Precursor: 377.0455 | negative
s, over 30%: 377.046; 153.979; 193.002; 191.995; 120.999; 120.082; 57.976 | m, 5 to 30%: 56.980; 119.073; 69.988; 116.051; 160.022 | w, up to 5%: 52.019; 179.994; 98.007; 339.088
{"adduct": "[M-H]-", "formula": "C17H18N2O2S3", "fragments": "193.002 C9H7NS2-; 191.995 C9H6NS2-; 120.999 C6H3NS-", "smiles": "N(c1cc(C)cc(C)c1)S(=O)(=O)c1cc(-c2nc(C)cs2)sc1C", "instrument": "Orbitrap ID-X, MSn scans merged into one pseudo-MS2", "collision_energy": "NCE 20/40/45/60 merged"}
